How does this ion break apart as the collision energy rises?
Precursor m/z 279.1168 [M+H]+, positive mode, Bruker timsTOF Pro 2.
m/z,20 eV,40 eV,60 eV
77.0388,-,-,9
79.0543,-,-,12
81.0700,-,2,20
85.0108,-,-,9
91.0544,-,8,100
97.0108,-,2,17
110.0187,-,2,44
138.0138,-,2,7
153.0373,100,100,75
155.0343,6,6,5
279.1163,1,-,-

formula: C14H18N2O2S
smiles: C(=O)(c1cc(CC)c(C)s1)N(C)Cc1cc(C)on1
